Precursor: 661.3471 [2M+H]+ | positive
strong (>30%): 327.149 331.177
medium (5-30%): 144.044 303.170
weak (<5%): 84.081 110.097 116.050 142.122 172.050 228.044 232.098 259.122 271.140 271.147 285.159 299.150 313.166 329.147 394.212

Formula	C17H22N4O3
Fragments	331.177 C17H23N4O3+; 313.166 C17H21N4O2+; 144.044 C9H6NO+; 116.050 C8H6N+
Rdbe	9
Smiles	COCC1CN(C(=O)c2cccc(-n3ccnn3)c2)CC(C)(C)O1
Instrument	Bruker timsTOF Pro 2
Collision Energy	stepped 20/40/60 eV
Ccs	256.7
